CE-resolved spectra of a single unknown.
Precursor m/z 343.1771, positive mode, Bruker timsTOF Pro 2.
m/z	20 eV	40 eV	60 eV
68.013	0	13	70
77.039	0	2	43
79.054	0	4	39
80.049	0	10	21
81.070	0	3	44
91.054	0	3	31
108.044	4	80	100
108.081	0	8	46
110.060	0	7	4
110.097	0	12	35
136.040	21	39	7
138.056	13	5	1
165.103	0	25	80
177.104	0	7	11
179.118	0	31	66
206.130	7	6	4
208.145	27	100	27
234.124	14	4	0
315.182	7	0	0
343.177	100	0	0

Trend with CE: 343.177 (C18H23N4O3+) dominant early, 108.044 (C6H6NO+) dominant late.
1. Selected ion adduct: [M+H]+
2. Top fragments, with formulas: 234.124 C12H16N3O2+, 208.145 C11H18N3O+, 179.118 C10H15N2O+, 177.104 C10H13N2O+, 165.103 C9H13N2O+, 138.056 C7H8NO2+, 136.040 C7H6NO2+, 110.097 C7H12N+
3. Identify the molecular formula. C18H22N4O3
4. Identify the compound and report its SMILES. O=C(c1conc1C1CC1)N1CC2CCCC2(c2nnc(CC)o2)C1
